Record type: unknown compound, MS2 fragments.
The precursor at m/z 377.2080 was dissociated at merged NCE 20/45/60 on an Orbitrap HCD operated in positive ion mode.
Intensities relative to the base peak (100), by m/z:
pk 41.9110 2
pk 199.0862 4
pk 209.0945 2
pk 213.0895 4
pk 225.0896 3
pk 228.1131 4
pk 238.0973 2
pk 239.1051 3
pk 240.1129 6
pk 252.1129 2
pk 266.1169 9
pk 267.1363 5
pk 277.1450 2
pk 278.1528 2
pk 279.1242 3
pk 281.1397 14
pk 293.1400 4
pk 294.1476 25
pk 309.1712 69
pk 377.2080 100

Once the [M+H]+ adduct is accounted for, M = 377.2080 - 1.0073 = 376.2007 Da.
5 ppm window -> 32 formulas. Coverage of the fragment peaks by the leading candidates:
C21H24N6O -1.2 ppm, 96%
C10H29FN8O4S -2.5 ppm, 88%
C18H33FN2OS2 -3.0 ppm, 95%
The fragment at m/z 209.0945 argues against C18H33FN2OS2, since only C21H24N6O gives a fit, namely C13H11N3+.
Of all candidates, C21H24N6O explains the product ions best (-1.2 ppm, RDBE 13).
My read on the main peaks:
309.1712 C18H21N4O+, loss of C3H4N2
294.1476 C17H18N4O+, loss of C4H7N2
293.1400 C17H17N4O+, loss of C4H8N2
281.1397 C16H17N4O+, loss of C5H8N2
267.1363 C14H15N6+, loss of C7H10O
266.1169 C15H14N4O+, loss of C6H11N2
240.1129 C14H14N3O+, loss of C7H11N3
Which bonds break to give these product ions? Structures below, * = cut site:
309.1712 *CCCNc1cc(C)nc2c(-c3ccccc3OC)c(C)nn12
294.1476 *CCNc1cc(C)nc2c(-c3ccccc3OC)c(C)nn12
293.1400 *CCNc1cc(C)nc2c(-c3ccccc3OC)c(C)nn12
281.1397 *CNc1cc(C)nc2c(-c3ccccc3OC)c(C)nn12
The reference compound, COc1ccccc1-c1c(C)nn2c(NCCCn3ccnc3)cc(C)nc12, has the formula C21H24N6O.
